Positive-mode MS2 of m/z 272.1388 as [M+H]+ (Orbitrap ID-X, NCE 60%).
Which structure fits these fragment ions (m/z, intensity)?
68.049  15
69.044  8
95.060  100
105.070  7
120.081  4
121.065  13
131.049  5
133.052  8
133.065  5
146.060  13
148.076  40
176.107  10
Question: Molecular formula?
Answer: C15H17N3O2
Question: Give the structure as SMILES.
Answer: CC(C(=O)N1CCc2ccc(O)cc2C1)n1cccn1
